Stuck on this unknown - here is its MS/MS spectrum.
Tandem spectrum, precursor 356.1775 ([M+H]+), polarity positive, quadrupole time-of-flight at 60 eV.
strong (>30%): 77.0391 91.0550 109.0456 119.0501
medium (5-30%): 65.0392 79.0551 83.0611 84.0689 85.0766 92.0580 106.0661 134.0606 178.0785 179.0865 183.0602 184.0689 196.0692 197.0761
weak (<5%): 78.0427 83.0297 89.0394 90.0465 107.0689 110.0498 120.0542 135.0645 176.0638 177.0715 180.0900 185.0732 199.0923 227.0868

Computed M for [M+H]+: 356.1775 - 1.0073 = 355.1702
Mass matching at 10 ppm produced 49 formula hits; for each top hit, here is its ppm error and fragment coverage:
C20H22FN3O2 +1.7 ppm, 98%
C12H21N9O4 -4.0 ppm, 91%
C13H19F2N9O +6.1 ppm, 94%
Looks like C20H22FN3O2 is the answer: fragments fit, +1.7 ppm, RDBE 11.
Breaking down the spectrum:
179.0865 C11H12FO+, loss of C9H11N3O
177.0715 C11H10FO+, loss of C9H13N3O
109.0456 C7H6F+, loss of C13H17N3O2; fluorobenzyl
85.0766 C4H9N2+, loss of C16H14FNO2
84.0689 C4H8N2+, loss of C16H15FNO2
83.0611 C4H7N2+, loss of C16H16FNO2
77.0391 C6H5+, loss of C14H18FN3O2; phenyl
Taken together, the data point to NCc1cccc(C(=O)N2CCN(C(=O)Cc3ccccc3F)CC2)c1 (C20H22FN3O2).
